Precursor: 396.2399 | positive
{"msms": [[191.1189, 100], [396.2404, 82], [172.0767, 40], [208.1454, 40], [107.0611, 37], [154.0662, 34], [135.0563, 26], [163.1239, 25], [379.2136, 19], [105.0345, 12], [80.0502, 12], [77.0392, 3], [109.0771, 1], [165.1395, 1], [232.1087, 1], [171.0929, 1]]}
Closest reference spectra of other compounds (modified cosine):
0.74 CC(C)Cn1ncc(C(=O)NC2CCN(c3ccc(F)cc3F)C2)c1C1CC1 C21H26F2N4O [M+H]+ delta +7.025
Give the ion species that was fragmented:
[M+H]+
Based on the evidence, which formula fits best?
C22H29N5O2
Identify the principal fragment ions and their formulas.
208.1454 C11H18N3O+; 191.1189 C11H15N2O+; 172.0767 C11H10NO+; 154.0662 C11H8N+; 107.0611 C6H7N2+
Hallmark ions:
105.0345 = benzoyl, 77.0392 = phenyl
Elucidated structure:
CC(C)Cn1ncc(C(=O)NC2CCN(c3ccccc3C(N)=O)C2)c1C1CC1
Which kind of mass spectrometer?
Bruker timsTOF Pro 2
Collision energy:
stepped 20/40/60 eV
Collision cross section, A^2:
202.1
